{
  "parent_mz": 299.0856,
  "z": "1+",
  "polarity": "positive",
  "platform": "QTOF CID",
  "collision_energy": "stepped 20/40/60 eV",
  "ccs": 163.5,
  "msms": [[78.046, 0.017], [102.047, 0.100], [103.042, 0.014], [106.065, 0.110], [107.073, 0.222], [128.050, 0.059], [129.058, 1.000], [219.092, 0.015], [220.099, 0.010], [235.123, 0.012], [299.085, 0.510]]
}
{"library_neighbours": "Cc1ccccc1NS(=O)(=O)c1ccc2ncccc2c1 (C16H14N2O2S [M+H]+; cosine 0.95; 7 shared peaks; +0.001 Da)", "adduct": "[M+H]+", "neutral_mass": "298.0776", "formula": "C16H14N2O2S", "fragments": "129.058 C9H7N+; 107.073 C7H9N+; 106.065 C7H8N+", "groups": "aniline nitrogen, sulfonamide, benzene ring, pyridine", "smiles": "Cc1ccccc1NS(=O)(=O)c1cccc2ncccc12"}
